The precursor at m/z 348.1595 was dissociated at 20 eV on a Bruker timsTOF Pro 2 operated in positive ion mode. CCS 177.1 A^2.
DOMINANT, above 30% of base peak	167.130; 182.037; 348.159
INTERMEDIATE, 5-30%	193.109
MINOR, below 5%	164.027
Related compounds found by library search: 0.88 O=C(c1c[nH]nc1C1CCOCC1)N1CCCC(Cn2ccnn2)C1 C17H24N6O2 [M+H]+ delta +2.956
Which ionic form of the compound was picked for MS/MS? [M+H]+
Provide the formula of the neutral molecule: C17H22ClN5O
Parent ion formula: C17H23ClN5O+
Interpreted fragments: 193.109 C9H13N4O+, 182.037 C9H9ClNO+, 167.130 C8H15N4+
Detected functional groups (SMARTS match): amide; aniline nitrogen; benzene ring; piperidine; aryl chloride
Inferred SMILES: CCNc1ccc(Cl)cc1C(=O)N1CCC(c2nncn2C)CC1
Assigned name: 4-chloro-N-ethyl-2-[4-(4-methyl-4H-1,2,4-triazol-3-yl)piperidine-1-carbonyl]aniline
